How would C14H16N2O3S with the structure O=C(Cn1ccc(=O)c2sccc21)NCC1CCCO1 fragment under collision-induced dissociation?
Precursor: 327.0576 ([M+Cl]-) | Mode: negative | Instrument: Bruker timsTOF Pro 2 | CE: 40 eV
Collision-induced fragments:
tall, above 30% of base peak: m/z 164.018
medium, 5-30%: m/z 131.038, 136.020, 136.025, 134.007, 132.045, 150.003
short, below 5%: m/z 163.014, 149.996
CCS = 175.6
